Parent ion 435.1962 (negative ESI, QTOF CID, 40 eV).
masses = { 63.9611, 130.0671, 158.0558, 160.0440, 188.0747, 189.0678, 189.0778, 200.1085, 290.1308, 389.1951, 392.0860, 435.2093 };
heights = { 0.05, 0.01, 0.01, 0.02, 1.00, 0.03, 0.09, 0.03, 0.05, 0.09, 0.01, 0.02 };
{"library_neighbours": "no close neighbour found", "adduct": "[M+HCOO]-", "neutral_mass": "390.1977", "formula": "C21H30N2O3S", "fragments": "188.0747 C8H14NO2S-, 63.9611 O2S-", "rdbe": "8", "name": "2,2-dioxo-N-(4-phenylcyclohexyl)-2lambda6-thia-7-azaspiro[4.5]decane-7-carboxamide", "smiles": "O=C(NC1CCC(c2ccccc2)CC1)N1CCCC2(CCS(=O)(=O)C2)C1"}
